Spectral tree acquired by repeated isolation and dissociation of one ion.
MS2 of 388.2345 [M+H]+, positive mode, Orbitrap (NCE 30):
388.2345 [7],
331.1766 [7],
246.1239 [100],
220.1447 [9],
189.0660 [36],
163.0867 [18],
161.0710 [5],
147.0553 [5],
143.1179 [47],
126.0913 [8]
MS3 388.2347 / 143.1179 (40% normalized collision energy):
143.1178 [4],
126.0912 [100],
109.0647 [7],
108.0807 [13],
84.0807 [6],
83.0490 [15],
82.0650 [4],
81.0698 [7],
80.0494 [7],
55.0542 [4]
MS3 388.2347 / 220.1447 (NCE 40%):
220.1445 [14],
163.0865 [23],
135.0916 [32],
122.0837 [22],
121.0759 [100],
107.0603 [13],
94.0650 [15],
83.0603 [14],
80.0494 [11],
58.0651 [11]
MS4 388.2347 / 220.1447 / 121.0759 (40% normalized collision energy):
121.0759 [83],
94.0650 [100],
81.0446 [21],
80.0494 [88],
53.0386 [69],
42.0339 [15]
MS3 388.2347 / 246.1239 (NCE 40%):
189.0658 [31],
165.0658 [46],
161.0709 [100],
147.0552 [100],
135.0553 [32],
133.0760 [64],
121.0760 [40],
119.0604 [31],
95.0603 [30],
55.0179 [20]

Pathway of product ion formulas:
C20H30N5O3+, minus C13H15N3O2 gives C7H15N2O+
C20H30N5O3+, minus C8H12N2O2 gives C12H18N3O+, minus C5H9NO gives C7H9N2+
C20H30N5O3+, minus C7H14N2O gives C13H16N3O2+
- Neutral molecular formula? C20H29N5O3
- Structure, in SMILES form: Cn1cncc1C1C(C(=O)N2CCCC(CC(N)=O)C2)CCC(=O)N1C1CC1
